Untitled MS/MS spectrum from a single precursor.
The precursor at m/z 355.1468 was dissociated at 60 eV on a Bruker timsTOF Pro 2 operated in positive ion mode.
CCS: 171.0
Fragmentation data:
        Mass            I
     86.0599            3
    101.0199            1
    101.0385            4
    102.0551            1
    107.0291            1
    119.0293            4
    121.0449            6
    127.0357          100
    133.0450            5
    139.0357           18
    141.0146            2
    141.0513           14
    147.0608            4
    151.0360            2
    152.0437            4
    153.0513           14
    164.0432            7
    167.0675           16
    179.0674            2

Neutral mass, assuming [M+H]+: 355.1468 - 1.0073 = 354.1395 Da.
Even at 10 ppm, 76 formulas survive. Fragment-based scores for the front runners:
C17H20F2N2O4 +1.2 ppm, 92%
C18H16F2N6 -2.6 ppm, 90%
C20H19F5 -3.3 ppm, 90%
Unlike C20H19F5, C17H20F2N2O4 can explain m/z 86.0599, namely as C4H8NO+.
Assigned: C17H20F2N2O4; ppm error +1.2; rings + double bonds 8.
Diagnostic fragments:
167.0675 C10H9F2+, loss of C7H12N2O4
164.0432 C10H6F2+, loss of C7H15N2O4
153.0513 C9H7F2+, loss of C8H14N2O4
147.0608 C10H8F+, loss of C7H13FN2O4
141.0513 C8H7F2+, loss of C9H14N2O4
139.0357 C8H5F2+, loss of C9H16N2O4
133.0450 C9H6F+, loss of C8H15FN2O4
127.0357 C7H5F2+, loss of C10H16N2O4
121.0449 C8H6F+, loss of C9H15FN2O4
Everything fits O1CCC(C(=O)N2CCC(O)(C(N)=O)C2)(c2ccc(F)cc2F)CC1, a C17H20F2N2O4 molecule.
